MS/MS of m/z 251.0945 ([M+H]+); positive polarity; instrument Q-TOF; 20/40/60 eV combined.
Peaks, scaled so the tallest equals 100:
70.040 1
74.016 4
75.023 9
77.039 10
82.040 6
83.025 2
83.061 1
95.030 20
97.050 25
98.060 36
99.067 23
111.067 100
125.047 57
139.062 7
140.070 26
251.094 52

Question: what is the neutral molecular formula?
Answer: C11H11FN4O2
Question: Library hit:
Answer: 2-(2-fluorophenoxy)-N-(4-methyl-4H-1,2,4-triazol-3-yl)acetamide
Question: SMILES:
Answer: Cn1cnnc1NC(=O)COc1ccccc1F
